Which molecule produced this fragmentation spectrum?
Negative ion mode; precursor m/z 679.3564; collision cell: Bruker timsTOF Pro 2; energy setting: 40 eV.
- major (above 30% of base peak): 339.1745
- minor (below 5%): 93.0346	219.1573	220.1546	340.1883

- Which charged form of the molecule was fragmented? [2M-H]-
- what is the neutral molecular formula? C17H28N2O3S
- Inferred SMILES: CC(C)CS(=O)(=O)N1CCC(NC(C)c2cccc(O)c2)CC1
